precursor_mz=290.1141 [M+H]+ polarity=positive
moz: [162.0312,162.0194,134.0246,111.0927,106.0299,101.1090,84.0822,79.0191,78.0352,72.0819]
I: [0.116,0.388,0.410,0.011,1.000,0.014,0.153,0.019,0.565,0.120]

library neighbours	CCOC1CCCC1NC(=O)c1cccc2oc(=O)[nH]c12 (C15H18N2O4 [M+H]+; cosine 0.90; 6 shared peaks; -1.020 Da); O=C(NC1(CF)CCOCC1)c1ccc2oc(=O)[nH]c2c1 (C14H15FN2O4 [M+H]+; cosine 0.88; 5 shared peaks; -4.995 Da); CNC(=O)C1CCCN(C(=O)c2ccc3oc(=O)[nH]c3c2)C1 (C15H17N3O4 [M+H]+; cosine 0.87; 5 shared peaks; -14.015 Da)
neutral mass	289.1063
formula	C14H15N3O4
smiles	CCN(C(=O)c1ccc2oc(=O)[nH]c2c1)C1CCNC1=O
instrument	Bruker timsTOF Pro 2
collision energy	60 eV
ccs	168.2
